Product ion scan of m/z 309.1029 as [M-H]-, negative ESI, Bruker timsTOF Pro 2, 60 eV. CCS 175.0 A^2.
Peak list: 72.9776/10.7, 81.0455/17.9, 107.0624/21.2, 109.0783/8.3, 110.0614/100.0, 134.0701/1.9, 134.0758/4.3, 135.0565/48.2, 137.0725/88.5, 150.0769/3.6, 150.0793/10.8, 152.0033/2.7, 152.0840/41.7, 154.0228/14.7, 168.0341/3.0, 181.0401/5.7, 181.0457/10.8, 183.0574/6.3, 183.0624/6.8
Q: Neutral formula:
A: C13H18N4O3S
Q: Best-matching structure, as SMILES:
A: C=CCNC(=O)NC(=O)CSc1nc(O)cc(CCC)n1
